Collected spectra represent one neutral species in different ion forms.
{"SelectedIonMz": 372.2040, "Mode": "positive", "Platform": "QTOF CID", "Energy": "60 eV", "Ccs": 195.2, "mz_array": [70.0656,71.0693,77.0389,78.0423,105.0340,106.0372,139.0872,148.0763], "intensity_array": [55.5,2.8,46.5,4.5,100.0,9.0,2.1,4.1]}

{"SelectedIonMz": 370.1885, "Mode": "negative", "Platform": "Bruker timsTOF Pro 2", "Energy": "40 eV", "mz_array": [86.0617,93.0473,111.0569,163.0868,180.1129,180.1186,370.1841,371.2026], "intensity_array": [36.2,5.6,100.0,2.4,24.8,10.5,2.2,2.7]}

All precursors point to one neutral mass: 371.1967 from 372.2040 as [M+H]+; 371.1958 from 370.1885 as [M-H]-.
Q: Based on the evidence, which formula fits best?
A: C19H25N5O3
Q: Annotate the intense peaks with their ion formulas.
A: from the [M-H]- precursor, 180.1129 C9H14N3O-; 111.0569 C5H7N2O-; 93.0473 C5H5N2-; 86.0617 C4H8NO-
Q: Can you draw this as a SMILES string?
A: CC(C)c1nc(C2CCCN2C(=O)NCCNC(=O)c2ccccc2)no1
Q: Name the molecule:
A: N-[2-({2-[5-(propan-2-yl)-1,2,4-oxadiazol-3-yl]pyrrolidine-1-carbonyl}amino)ethyl]benzamide
